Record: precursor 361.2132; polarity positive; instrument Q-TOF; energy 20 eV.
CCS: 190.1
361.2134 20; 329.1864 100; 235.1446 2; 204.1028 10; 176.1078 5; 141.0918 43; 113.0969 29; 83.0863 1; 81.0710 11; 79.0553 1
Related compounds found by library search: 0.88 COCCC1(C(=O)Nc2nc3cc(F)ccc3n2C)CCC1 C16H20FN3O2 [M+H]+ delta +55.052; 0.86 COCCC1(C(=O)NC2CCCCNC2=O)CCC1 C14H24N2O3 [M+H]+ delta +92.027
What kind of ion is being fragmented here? [M+H]+
Candidate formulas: C10H29FN8O3S (-2.3 ppm), C20H28N2O4 (+2.8 ppm), C17H32N2O4S (-6.5 ppm); 39 CHNOPSFCl formulas within 10 ppm
Elemental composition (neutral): C20H28N2O4
Key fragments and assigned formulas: 329.1864 C19H25N2O3+, 141.0918 C8H13O2+, 113.0969 C7H13O+
Tentative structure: COCCC1(C(=O)NCc2cccc(NC(=O)C3CCCO3)c2)CCC1
